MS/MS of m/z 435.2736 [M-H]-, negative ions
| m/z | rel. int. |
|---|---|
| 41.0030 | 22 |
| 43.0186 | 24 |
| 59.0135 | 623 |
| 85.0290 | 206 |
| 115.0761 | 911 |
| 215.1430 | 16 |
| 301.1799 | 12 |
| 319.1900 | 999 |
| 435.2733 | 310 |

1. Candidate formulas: C19H41N4O5P (-1.3 ppm), C25H40O6 (-3.7 ppm), C26H38F2O3 (+4.5 ppm); 23 CHNOPSFCl formulas within 5 ppm
2. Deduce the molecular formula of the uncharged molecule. C25H40O6
3. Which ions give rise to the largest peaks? 319.1900 C19H27O4-; 115.0761 C6H11O2-; 85.0290 C4H5O2-; 59.0135 C2H3O2-
4. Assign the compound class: Organic acids and derivatives > Hydroxy acids and derivatives > Medium-chain hydroxy acids and derivatives
5. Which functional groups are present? carboxylic acid, ester, alcohol
6. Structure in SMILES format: CCC(C)(C)C(=O)OC1CC(C)C=C2C=CC(C)C(CCC(O)CC(O)CC(=O)O)C21
7. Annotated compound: Simvastatin acid
8. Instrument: Orbitrap ID-X, MSn scans merged into one pseudo-MS2
9. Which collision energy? merged NCE 20/30/40/60
